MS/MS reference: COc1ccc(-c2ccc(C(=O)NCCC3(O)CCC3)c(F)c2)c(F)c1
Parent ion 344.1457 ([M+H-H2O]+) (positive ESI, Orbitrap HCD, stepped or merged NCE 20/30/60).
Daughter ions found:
{"mass_to_charge": [53.0385, 79.0541, 81.0697, 176.0434, 188.0433, 189.0513, 204.0383, 219.0618, 232.0333, 247.0566, 264.0831, 344.1456], "I": [3, 10, 7, 5, 5, 2, 18, 10, 5, 100, 11, 20]}
